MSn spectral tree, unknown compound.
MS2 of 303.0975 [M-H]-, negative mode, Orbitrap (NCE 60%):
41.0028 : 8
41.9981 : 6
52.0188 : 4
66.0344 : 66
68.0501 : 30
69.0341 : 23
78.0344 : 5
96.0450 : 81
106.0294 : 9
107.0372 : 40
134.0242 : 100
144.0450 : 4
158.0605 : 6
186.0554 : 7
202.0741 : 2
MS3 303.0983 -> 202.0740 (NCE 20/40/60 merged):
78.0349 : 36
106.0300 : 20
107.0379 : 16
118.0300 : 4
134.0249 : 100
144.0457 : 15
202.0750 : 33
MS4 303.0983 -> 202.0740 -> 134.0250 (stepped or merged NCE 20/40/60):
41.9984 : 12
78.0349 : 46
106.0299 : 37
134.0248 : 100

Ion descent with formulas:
C15H15N2O5- -(C4H5O3)-> C11H10N2O2- -(C4H6N)-> C7H4NO2-
Candidate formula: C15H16N2O5
Identify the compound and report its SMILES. CCOc1ccc(NC(=O)CCc2ocnc2C(=O)O)cc1
